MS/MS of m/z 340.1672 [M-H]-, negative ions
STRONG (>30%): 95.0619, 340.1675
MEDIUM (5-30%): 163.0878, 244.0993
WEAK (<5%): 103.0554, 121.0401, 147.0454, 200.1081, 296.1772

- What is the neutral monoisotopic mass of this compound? 341.1739
- Which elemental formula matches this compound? C19H23N3O3
- Note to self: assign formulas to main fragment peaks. 244.0993 C14H14NO3-; 163.0878 C9H11N2O-; 103.0554 C8H7-; 95.0619 C5H7N2-
- Neutral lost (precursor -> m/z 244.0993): C5H8N2
- Which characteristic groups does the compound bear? carboxylic acid, amide, benzene ring, pyrazole
- Translate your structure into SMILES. Cc1cc(C)n(C(C)CC(=O)N2CCc3cccc(C(=O)O)c3C2)n1
- Exam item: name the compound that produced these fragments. 2-[3-(3,5-dimethyl-1H-pyrazol-1-yl)butanoyl]-1,2,3,4-tetrahydroisoquinoline-8-carboxylic acid
- Which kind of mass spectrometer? Bruker timsTOF Pro 2
- Collision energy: stepped 20/40/60 eV
- CCS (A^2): 184.7
